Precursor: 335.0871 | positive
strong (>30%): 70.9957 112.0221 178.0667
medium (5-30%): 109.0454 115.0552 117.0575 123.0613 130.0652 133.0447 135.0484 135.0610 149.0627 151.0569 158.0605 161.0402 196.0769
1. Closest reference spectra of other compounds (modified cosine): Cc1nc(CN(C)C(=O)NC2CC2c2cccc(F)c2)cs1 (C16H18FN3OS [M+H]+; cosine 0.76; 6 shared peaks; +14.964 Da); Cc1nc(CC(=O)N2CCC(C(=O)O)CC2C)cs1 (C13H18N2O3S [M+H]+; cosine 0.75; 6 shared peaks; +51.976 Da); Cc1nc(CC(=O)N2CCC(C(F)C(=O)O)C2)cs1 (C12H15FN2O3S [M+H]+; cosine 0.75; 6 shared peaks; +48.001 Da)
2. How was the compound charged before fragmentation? [M+H]+
3. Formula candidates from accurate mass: C18H19ClO2S (+1.2 ppm), C13H22ClF3S2 (-1.6 ppm), C16H15FN2O3S (+3.2 ppm), C16H15F5S (-4.9 ppm); 99 CHNOPSFCl formulas within 10 ppm
4. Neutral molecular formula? C16H15FN2O3S
5. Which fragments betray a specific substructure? 109.0454 = fluorobenzyl
6. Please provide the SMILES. Cc1nc(CC(=O)N2CCc3c(F)ccc(C(=O)O)c3C2)cs1
7. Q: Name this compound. 5-fluoro-2-[2-(2-methyl-1,3-thiazol-4-yl)acetyl]-1,2,3,4-tetrahydroisoquinoline-8-carboxylic acid
8. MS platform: Bruker timsTOF Pro 2
9. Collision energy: 60 eV
10. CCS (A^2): 176.5
